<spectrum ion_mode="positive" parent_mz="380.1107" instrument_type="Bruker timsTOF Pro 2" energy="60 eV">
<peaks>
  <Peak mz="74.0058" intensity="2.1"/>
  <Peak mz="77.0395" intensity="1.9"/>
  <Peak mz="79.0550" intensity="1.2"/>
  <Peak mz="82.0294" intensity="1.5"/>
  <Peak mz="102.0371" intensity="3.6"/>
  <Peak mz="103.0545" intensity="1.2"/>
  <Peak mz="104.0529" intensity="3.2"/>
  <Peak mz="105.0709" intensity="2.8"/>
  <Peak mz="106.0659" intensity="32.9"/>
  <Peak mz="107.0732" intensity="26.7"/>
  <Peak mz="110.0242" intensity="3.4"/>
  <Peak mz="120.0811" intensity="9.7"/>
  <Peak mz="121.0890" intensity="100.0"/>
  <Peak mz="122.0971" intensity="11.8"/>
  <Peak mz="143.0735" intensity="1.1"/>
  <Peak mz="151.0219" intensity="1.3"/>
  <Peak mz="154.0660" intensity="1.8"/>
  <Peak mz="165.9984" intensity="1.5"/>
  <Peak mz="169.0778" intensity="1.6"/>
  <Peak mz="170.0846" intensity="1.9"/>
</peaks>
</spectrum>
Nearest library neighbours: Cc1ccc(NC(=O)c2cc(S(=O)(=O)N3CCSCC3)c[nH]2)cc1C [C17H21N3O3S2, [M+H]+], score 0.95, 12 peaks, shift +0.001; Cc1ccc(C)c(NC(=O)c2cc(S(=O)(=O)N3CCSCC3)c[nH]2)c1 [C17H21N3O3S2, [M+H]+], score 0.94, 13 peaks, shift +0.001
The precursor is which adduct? [M+H]+
Formulas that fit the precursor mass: C13H22Cl2F3N3O2 (-1.8 ppm), C17H21N3O3S2 (+2.6 ppm), C12H23ClFNO9 (-2.9 ppm), C12H22ClN7OS2 (+4.9 ppm), C9H24Cl2N7O3P (-5.6 ppm); 130 CHNOPSFCl formulas within 10 ppm
Which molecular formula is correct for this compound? C17H21N3O3S2
Fragment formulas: 122.0971 C8H12N+, 121.0890 C8H11N+, 120.0811 C8H10N+, 107.0732 C7H9N+, 106.0659 C7H8N+
Q: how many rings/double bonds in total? 9
Any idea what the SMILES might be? Cc1cccc(NC(=O)c2cc(S(=O)(=O)N3CCSCC3)c[nH]2)c1C
